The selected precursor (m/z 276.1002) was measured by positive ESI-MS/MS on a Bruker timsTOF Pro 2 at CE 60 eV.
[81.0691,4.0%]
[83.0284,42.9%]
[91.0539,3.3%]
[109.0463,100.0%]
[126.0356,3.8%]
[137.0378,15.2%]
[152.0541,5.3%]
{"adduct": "[M+Na]+", "neutral_mass": "253.1114", "formula": "C13H16FNO3", "precursor_ion": "C13H16FNNaO3+", "smiles": "CCN(CCC(=O)O)C(=O)c1cc(F)ccc1C"}
